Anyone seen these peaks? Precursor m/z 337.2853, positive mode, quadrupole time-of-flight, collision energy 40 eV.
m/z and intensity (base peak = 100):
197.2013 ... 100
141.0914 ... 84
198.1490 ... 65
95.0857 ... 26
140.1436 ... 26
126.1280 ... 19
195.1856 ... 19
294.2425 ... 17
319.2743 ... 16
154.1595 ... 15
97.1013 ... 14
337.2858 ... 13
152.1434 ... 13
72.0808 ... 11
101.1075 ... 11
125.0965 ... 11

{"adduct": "[M+H]+", "formula": "C20H36N2O2", "smiles": "CCC1CC(C(=O)N2CCCN(CC3CCCCC3)CC2)CCO1"}
